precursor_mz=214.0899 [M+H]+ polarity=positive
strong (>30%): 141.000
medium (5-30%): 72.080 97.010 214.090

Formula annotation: C10H15NO2S. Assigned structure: c1(CN(CC)CC)ccc(C(=O)O)s1. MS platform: Orbitrap ID-X. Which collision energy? NCE 20%.
